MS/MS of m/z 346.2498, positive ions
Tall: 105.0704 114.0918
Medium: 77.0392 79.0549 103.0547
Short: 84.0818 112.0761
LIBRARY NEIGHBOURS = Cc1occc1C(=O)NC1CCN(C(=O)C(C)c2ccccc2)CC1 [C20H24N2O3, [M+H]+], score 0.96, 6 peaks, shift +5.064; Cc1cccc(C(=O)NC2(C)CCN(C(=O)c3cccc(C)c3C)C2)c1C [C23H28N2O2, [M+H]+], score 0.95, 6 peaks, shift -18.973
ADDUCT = [M+H]+
CANDIDATE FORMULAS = C17H32FN3O3 (-0.7 ppm), C20H31N3O2 (+2.6 ppm), C19H36ClNO2 (-2.7 ppm), C10H29F2N9O2 (+3.8 ppm), C17H32F5N (-8.6 ppm); 14 CHNOPSFCl formulas within 10 ppm
FORMULA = C20H31N3O2
PRECURSOR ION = C20H32N3O2+
FRAGMENTS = 114.0918 C6H12NO+, 105.0704 C8H9+, 103.0547 C8H7+, 79.0549 C6H7+, 77.0392 C6H5+
DIAGNOSTIC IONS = 77.0392 = phenyl
SMILES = Cc1ccc(CN2CCCN(C(=O)CN3CCOCC3C)CC2)cc1
INSTRUMENT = Bruker timsTOF Pro 2
COLLISION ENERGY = 60 eV
CCS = 183.4
